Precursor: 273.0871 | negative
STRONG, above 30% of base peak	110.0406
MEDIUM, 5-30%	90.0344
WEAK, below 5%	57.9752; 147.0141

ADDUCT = [M-H]-
FORMULA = C15H15FN2S
FRAGMENTS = 147.0141 C8H5NS-; 110.0406 C6H5FN-; 90.0344 C6H4N-
SMILES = C(C)(NC(=S)Nc1ccc(F)cc1)c1ccccc1
INSTRUMENT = Orbitrap ID-X
COLLISION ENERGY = 60% (normalized)
